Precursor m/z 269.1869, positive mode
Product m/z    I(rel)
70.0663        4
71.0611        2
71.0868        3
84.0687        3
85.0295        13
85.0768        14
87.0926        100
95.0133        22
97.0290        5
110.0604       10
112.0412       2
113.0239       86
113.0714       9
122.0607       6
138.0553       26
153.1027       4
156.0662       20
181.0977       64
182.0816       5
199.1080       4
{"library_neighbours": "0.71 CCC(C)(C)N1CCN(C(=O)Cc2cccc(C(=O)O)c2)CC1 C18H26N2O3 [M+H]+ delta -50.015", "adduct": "[M+H]+", "neutral_mass": "268.1787", "candidate_formulas": "C7H24N8OS (+0.9 ppm), C14H24N2O3 (+3.5 ppm), C8H25N6O2P (+7.3 ppm); 9 CHNOPSFCl formulas within 10 ppm", "formula": "C14H24N2O3", "precursor_ion": "C14H25N2O3+", "smiles": "N1(C(=O)C2CC2C(=O)O)CCN(C(C)(C)CC)CC1", "instrument": "Bruker timsTOF Pro 2", "collision_energy": "40 eV"}
